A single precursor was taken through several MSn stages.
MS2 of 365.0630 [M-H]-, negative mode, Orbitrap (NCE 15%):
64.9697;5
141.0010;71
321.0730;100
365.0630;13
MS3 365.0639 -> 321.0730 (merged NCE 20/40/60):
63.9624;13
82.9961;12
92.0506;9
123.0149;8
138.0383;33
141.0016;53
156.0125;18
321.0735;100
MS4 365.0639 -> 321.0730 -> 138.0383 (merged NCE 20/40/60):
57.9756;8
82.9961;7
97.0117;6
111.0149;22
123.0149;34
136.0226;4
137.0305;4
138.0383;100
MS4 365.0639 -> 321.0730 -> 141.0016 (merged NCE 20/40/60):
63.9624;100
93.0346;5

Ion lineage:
C16H17N2O4S2- -(CO2)-> C15H17N2O2S2- -(C8H9NO2S)-> C7H8NS-
C16H17N2O4S2- -(CO2)-> C15H17N2O2S2- -(C9H12N2S)-> C6H5O2S-
Give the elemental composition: C16H18N2O4S2
Connectivity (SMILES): c1ccccc1S(=O)(=O)N1CCN(Cc2ccsc2C(=O)O)CC1
